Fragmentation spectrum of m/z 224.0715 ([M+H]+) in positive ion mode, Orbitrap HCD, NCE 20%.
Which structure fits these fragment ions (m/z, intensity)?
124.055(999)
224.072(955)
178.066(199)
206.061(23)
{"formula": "C11H10FNO3", "fragments": "178.066 C10H9FNO+, 124.055 C7H7FN+", "smiles": "O=C(O)C1CC(=O)N(c2ccc(F)cc2)C1"}
